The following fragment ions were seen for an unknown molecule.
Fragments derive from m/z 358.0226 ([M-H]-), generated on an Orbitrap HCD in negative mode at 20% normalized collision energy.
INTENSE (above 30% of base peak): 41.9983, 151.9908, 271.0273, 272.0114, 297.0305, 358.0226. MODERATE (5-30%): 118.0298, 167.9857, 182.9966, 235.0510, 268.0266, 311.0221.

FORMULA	C16H10ClN3O5
SMILES	c1cccc([N+](=O)[O-])c1C1=C(Nc2ccc(O)c(Cl)c2)C(=O)NC1=O
NAME	3-[(3-chloro-4-hydroxyphenyl)amino]-4-(2-nitrophenyl)-2,5-dihydro-1H-pyrrole-2,5-dione
